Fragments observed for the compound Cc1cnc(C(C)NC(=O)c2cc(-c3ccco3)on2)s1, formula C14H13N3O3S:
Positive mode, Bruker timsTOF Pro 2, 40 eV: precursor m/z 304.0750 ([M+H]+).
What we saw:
{"peakList": [[73.0109, 23], [126.0377, 100, "C6H8NS+"], [128.0330, 5]]}
